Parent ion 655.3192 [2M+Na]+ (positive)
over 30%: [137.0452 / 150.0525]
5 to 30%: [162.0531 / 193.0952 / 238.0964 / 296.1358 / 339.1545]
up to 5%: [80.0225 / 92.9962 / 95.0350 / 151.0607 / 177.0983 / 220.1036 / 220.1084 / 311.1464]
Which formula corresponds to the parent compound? C15H20N6O2. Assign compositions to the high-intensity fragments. 339.1545 C15H20N6NaO2+; 162.0531 C7H9NNaO2+; 150.0525 C6H9NNaO2+. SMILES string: CNC(=O)CC1(O)CCCN(c2nnnn2-c2ccccc2)C1. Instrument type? Bruker timsTOF Pro 2. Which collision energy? 60 eV. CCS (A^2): 240.3.
